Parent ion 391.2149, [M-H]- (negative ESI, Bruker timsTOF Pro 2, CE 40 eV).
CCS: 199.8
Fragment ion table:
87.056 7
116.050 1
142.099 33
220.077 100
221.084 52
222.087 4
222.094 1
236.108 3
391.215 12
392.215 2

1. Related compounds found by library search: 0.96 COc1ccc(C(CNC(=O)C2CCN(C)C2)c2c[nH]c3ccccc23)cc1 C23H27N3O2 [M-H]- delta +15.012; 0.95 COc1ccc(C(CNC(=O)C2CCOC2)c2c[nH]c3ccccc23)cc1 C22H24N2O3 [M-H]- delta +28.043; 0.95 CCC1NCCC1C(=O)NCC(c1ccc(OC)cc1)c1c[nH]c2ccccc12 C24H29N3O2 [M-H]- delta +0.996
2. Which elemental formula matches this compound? C23H28N4O2
3. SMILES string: COc1ccc(C(CNC(=O)C2CNCCN2C)c2c[nH]c3ccccc23)cc1
